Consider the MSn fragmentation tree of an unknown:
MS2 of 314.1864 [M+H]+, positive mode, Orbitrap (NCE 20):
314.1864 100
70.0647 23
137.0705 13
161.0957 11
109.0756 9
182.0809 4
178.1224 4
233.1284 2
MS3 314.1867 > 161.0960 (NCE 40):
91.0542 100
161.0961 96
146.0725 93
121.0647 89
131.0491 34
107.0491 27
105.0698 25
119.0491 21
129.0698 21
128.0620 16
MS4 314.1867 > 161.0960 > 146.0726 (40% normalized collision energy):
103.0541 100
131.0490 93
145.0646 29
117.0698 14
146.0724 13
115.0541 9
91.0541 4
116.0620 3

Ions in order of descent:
C18H24N3O2+ -(C7H11N3O)-> C11H13O+ -(CH3)-> C10H10O+
Q: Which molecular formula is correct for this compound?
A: C18H23N3O2
Q: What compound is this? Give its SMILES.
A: C1CCN(C(=O)Cc2c(C)n[nH]c2C)C1c1ccc(OC)cc1
